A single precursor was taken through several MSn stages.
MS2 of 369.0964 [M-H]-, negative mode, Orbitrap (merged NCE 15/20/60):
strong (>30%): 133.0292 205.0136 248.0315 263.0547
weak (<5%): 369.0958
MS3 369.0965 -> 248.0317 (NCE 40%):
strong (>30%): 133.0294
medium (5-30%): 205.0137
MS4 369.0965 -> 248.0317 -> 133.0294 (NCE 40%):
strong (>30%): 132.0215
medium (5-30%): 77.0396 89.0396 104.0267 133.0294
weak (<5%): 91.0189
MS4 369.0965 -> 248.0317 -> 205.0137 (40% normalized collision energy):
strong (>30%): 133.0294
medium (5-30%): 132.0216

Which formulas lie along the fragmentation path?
C20H17O7- -(C8H9O)-> C12H8O6- -(C4H3O4)-> C8H5O2-
C20H17O7- -(C8H9O)-> C12H8O6- -(C2H3O)-> C10H5O5-
Formula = C20H18O7
Class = Lipids and lipid-like molecules > Fatty Acyls > Fatty acid esters
Smiles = COC(=O)C1(Cc2ccc(O)cc2)OC(=O)C(OC)=C1c1ccc(O)cc1
Name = 2-O-methylbutyrolactone II
Main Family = Trichocomaceae
